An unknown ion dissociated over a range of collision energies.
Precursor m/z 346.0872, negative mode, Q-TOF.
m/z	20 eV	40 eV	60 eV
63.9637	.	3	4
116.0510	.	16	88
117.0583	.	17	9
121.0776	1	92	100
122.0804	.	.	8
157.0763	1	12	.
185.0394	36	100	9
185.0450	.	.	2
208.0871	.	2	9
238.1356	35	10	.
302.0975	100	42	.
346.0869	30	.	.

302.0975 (C15H16N3O2S-) dominates at low energy and 121.0776 (C7H9N2-) at high energy.
1. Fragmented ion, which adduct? [M-H]-
2. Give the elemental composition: C16H17N3O4S
3. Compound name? 1-{5H,6H,7H,8H-imidazo[1,2-a]pyridine-2-sulfonyl}-2,3-dihydro-1H-indole-7-carboxylic acid
4. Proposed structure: O=C(O)c1cccc2c1N(S(=O)(=O)c1cn3c(n1)CCCC3)CC2
